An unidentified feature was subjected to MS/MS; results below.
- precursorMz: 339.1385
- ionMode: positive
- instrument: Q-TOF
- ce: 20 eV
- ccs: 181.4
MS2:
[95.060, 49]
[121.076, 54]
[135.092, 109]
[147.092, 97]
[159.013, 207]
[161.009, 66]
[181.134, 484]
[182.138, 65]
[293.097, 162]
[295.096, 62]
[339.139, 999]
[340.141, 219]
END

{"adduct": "[M+H]+", "formula": "C16H20ClFN4O", "smiles": "CCOCC1CN(c2ncc(Cl)cc2F)CC1c1cnn(C)c1"}
